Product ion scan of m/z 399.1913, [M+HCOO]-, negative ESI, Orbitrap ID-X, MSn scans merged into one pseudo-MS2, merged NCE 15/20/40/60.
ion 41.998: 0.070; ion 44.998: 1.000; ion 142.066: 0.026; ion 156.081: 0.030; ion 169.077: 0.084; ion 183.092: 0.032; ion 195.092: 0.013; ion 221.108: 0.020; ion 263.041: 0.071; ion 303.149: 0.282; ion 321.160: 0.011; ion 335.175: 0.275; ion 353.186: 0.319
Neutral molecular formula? C21H26N2O3. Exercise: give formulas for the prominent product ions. 353.186 C21H25N2O3-, 303.149 C20H19N2O-, 44.998 CHO2-. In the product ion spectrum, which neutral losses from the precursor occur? CH2O2 (formic acid from the adduct) to 353.186. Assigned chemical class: Yohimbine alkaloids. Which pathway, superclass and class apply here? Alkaloids > Tryptophan alkaloids > Yohimbine-like alkaloids. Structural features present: ester, alcohol, methoxy, tertiary amine, benzene ring, indole, piperidine. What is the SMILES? COC(=O)C1C(O)CCC2CN3CCc4c([nH]c5ccccc45)C3CC21. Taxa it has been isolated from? Catharanthus roseus, Rauvolfia serpentina, Uncaria callophylla and 35 more.
